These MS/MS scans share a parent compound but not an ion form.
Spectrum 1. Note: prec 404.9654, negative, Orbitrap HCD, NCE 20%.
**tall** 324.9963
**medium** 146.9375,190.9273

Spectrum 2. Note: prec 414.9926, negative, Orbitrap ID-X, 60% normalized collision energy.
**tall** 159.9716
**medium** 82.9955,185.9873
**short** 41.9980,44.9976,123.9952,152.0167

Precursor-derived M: 369.9960 from 404.9654 as [M+Cl]-, 369.9944 from 414.9926 as [M+HCOO]-.
Q: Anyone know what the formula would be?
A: C15H12Cl2N2O3S
Q: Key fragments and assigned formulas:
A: from the [M+HCOO]- precursor, 82.9955 C4H3S-
Q: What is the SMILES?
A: O=C(NCC1CN(c2ccc(Cl)c(Cl)c2)C(=O)O1)c1cccs1
